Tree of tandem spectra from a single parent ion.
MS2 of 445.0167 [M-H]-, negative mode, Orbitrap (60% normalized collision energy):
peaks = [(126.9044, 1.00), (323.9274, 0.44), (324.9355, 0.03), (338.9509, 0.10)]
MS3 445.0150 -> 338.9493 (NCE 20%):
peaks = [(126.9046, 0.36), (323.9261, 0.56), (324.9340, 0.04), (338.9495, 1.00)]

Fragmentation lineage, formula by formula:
C18H14IN4O2- -(C7H8N)-> C11H6IN3O2-
Formula: C18H15IN4O2
Smiles: COc1cc2c(cc1I)ncc1[nH]c(=O)n(C(C)c3ccccn3)c12
